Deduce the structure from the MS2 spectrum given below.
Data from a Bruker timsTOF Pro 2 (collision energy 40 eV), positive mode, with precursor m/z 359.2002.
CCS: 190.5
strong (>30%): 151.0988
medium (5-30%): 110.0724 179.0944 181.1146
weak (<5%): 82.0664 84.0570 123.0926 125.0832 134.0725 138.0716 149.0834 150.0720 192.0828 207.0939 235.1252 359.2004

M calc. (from [M+H]+): 359.2002 - 1.0073 = 358.1929 Da
Tolerance 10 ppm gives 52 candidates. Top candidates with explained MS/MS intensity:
C15H24F2N6O2 +0.1 ppm, 100%
C16H28FN4O2P -1.3 ppm, 100%
C18H23FN6O +3.3 ppm, 100%
C15H27FN6OS -6.1 ppm, 100%
Coverage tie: C18H23FN6O and C15H24F2N6O2. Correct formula C18H23FN6O, mass error +3.3 ppm, RDBE 10.
Main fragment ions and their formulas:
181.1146 C10H14FN2+, loss of C8H10N4O
179.0944 C8H11N4O+, loss of C10H13FN2
84.0570 C3H6N3+, loss of C15H18FN3O
82.0664 C5H8N+, loss of C13H16FN5O
What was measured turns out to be Cc1nnc2n1CC(C(=O)N1CCN(c3ccc(F)cc3)CC1)N(C)C2, i.e. C18H23FN6O.
